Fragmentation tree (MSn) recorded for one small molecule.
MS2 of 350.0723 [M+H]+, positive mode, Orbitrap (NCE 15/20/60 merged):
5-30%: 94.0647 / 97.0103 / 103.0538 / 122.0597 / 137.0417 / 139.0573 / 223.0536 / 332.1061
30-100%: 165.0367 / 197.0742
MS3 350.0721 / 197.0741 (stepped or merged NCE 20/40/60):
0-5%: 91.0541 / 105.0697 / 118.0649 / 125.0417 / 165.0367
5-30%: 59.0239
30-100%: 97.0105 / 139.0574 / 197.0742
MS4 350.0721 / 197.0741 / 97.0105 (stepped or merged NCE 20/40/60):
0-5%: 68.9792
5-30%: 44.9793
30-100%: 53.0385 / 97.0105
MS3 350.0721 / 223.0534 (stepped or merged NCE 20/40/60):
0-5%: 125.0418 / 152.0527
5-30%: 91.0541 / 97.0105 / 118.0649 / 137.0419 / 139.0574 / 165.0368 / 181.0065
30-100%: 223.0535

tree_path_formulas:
C16H17ClN3O2S+, minus C7H4ClNO gives C9H13N2OS+, minus C4H8N2O gives C5H5S+
C16H17ClN3O2S+, minus C6H6ClN gives C10H11N2O2S+
1. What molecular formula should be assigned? C16H16ClN3O2S
2. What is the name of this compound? N-(3-chlorophenyl)-2-(4,5,6,7-tetrahydro-1-benzothien-3-ylcarbonyl)hydrazinecarboxamide
3. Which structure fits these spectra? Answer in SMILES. O=C(NNC(=O)c1csc2c1CCCC2)Nc1cccc(Cl)c1
